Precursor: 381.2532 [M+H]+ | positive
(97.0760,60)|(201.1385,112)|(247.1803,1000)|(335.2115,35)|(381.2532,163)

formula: C24H32N2O2
precursor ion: C24H33N2O2+
fragments: 247.1803 C15H23N2O+, 201.1385 C13H17N2+, 97.0760 C5H9N2+
smiles: c1ccccc1C(CN1CCN(CC(C)C(=O)c2ccccc2)CC1)OCC
name: Eprazinone
instrument: Orbitrap ID-X
collision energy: NCE 20
